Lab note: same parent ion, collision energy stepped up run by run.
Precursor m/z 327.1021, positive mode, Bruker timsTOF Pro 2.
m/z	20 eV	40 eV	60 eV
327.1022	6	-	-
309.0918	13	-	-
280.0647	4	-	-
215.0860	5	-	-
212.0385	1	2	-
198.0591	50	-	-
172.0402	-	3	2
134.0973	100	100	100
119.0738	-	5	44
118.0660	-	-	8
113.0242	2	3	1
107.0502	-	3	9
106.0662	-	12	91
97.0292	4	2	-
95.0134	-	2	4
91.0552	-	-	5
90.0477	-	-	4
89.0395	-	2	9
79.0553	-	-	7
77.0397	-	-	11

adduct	[M+H]+
fragments	309.0918 C14H17N2O4S+; 198.0591 C9H12NO2S+; 106.0662 C7H8N+; 77.0397 C6H5+
formula	C14H18N2O5S
smiles	CCNS(=O)(=O)c1ccc(CNC(=O)C2(C(=O)O)CC2)cc1
